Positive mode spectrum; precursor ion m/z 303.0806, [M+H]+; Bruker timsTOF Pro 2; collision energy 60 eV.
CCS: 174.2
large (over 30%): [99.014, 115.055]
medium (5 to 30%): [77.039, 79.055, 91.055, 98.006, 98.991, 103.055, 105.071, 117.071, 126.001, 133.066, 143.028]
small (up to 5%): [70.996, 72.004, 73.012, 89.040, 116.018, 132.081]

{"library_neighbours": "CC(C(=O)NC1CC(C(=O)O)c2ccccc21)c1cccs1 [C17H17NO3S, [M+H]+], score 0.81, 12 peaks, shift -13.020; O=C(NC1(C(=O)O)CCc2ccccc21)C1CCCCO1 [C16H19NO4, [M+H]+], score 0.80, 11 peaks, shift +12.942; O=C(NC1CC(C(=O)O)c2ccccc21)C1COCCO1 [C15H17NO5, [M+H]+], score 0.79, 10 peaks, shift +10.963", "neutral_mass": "302.0725", "formula": "C15H14N2O3S", "fragments": "143.028 C5H7N2OS+, 133.066 C9H9O+, 126.001 C5H4NOS+, 117.071 C9H9+, 115.055 C9H7+, 105.071 C8H9+, 99.014 C4H5NS+, 91.055 C7H7+", "rdbe": "10", "groups": "carboxylic acid; amide; benzene ring; thiazole", "name": "3-[2-(1,3-thiazol-5-yl)acetamido]-2,3-dihydro-1H-indene-1-carboxylic acid", "smiles": "O=C(Cc1cncs1)NC1CC(C(=O)O)c2ccccc21"}
